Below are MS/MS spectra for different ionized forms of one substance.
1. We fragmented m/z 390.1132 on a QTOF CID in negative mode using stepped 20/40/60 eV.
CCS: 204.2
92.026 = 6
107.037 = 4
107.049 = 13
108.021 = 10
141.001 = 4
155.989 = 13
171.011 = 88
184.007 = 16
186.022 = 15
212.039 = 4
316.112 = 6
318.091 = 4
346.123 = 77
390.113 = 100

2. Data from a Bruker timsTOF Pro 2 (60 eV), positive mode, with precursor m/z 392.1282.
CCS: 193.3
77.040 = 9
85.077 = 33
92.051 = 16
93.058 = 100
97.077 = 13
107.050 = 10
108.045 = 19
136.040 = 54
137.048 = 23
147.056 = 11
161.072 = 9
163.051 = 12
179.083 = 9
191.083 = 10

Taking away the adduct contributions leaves 391.1205 from 390.1132 as [M-H]-, 391.1209 from 392.1282 as [M+H]+.
Which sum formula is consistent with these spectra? C18H21N3O5S
Base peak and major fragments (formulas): from the [M-H]- precursor, 346.123 C17H20N3O3S-; 186.022 C7H8NO3S-; 184.007 C7H6NO3S-; 171.011 C7H7O3S-; 107.049 C7H7O-
Any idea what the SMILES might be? COc1ccc(S(=O)(=O)N2CCN(Cc3ncccc3C(=O)O)CC2)cc1
